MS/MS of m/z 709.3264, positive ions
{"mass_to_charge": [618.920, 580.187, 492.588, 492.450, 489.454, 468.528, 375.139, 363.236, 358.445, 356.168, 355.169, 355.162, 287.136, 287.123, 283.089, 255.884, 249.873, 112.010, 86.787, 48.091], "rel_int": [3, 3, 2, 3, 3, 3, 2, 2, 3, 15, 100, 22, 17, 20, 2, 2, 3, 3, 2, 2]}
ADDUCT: [2M+H]+
FORMULA: C18H19FN6O
INSTRUMENT: Bruker timsTOF Pro 2
COLLISION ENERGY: 20/40/60 eV combined
CCS: 239.5
